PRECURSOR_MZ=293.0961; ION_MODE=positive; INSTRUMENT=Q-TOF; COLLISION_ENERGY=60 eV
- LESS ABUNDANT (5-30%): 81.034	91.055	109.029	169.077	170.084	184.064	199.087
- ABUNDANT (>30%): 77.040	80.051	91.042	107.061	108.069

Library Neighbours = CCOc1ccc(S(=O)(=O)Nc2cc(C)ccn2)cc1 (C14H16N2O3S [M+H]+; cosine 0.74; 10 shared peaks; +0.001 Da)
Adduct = [M+H]+
Formula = C14H16N2O3S
Precursor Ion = C14H17N2O3S+
Fragments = 108.069 C6H8N2+; 107.061 C6H7N2+; 91.042 C6H5N+; 80.051 C5H6N+; 77.040 C6H5+
Smiles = CCOc1ccc(S(=O)(=O)Nc2ncccc2C)cc1
